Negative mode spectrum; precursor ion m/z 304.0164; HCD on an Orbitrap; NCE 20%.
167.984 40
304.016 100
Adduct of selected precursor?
[M-H]-
Empirical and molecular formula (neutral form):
C11H7F4N3OS
Give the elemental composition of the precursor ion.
C11H6F4N3OS-
Name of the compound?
2-(4-fluorophenyl)-N-[5-(trifluoromethyl)-1,3,4-thiadiazol-2-yl]acetamide
Deduced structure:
O=C(Cc1ccc(F)cc1)Nc1nnc(C(F)(F)F)s1
